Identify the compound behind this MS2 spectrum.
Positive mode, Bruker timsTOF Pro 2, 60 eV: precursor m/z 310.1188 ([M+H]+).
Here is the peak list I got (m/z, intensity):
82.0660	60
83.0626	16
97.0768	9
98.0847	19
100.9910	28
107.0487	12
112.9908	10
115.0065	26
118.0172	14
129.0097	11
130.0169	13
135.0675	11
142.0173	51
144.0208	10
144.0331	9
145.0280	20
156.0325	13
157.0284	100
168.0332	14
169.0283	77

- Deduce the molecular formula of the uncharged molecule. C12H16ClN7O
- Propose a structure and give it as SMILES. Cc1noc(C2CN(c3ncnc(N)c3Cl)CCN2C)n1
